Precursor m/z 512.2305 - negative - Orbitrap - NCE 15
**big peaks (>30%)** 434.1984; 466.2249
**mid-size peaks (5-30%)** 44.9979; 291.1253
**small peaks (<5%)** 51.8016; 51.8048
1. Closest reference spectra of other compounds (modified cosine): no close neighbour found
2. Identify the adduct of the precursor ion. [M+HCOO]-
3. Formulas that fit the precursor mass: C28H29N5O2 (+0.4 ppm), C25H33ClF3N3 (+1.7 ppm), C22H40Cl2FN3S (+4.1 ppm), C19H37N3O8S (+4.6 ppm); 67 CHNOPSFCl formulas within 5 ppm
4. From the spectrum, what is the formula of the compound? C28H29N5O2
5. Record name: N-[2-(1H-INDOL-3-YL)ETHYL]-3-{6-METHOXY-3,4-DIMETHYL-1-PHENYL-1H-PYRAZOLO[3,4-B]PYRIDIN-5-YL}PROPANAMIDE
6. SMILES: COc1nc2c(c(C)nn2-c2ccccc2)c(C)c1CCC(=O)NCCc1c[nH]c2ccccc12
